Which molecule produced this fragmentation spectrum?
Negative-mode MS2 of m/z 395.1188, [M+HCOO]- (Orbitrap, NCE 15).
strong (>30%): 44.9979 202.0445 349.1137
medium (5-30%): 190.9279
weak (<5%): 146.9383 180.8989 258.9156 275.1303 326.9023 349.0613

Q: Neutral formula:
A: C19H18N4OS
Q: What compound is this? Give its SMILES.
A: Cc1ccc(CNC(=O)CSc2ccc(-c3ccncc3)nn2)cc1
